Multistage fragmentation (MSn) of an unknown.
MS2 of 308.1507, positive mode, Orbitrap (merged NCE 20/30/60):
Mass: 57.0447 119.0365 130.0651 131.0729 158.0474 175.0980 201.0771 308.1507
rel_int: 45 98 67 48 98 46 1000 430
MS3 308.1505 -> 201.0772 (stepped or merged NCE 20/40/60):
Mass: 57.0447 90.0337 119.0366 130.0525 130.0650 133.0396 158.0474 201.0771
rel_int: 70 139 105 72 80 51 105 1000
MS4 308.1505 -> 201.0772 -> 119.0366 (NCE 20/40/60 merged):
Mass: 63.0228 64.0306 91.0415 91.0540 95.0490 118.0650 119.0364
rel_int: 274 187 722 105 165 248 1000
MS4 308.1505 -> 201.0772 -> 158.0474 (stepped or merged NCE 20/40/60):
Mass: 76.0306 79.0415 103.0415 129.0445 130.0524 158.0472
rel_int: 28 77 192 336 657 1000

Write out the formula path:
C17H18N5O+ -(C7H9N)-> C10H9N4O+ -(C3H4N3)-> C7H5NO+
C17H18N5O+ -(C7H9N)-> C10H9N4O+ -(CH3N2)-> C9H6N2O+
Precursor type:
[M+H]+
Which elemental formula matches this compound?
C17H17N5O
Identity:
DDX3-IN-1
Identify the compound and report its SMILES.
Cc1cn(-c2ccc(NC(=O)Nc3ccccc3C)cc2)nn1
